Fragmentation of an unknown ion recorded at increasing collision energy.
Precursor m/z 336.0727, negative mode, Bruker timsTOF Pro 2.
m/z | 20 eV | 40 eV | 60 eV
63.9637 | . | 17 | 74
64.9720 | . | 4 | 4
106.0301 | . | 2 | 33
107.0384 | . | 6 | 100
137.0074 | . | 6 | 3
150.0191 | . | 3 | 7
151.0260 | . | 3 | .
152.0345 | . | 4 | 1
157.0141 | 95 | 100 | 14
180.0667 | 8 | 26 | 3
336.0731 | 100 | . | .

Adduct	[M-H]-
Formula	C13H17F2NO5S
Name	ethyl 4-(3,3-difluorobutanesulfonamido)-3-hydroxybenzoate
Smiles	CCOC(=O)c1ccc(NS(=O)(=O)CCC(C)(F)F)c(O)c1
